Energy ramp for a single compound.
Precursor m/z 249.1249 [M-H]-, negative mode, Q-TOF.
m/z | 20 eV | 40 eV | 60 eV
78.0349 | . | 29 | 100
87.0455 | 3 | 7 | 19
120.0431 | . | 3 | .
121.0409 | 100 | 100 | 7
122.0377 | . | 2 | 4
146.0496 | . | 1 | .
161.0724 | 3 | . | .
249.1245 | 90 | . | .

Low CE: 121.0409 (C6H5N2O-) most intense. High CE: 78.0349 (C5H4N-) most intense.
- Formula: C13H18N2O3
- SMILES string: CC(C)(NC(=O)c1cccnc1)C(C)(C)C(=O)O
